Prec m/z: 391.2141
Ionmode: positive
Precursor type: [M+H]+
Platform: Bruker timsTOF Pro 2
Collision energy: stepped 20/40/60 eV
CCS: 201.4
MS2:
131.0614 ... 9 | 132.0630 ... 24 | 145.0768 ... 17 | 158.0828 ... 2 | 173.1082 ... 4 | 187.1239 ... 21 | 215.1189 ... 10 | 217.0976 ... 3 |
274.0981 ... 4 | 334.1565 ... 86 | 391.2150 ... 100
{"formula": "C23H26N4O2", "fragments": "334.1565 C20H20N3O2+, 274.0981 C17H12N3O+, 215.1189 C13H15N2O+, 187.1239 C12H15N2+, 173.1082 C11H13N2+, 145.0768 C9H9N2+, 131.0614 C8H7N2+", "smiles": "CCCCc1nc2ccccc2n1CC(=O)Nc1ccccc1C(=O)NC1CC1"}
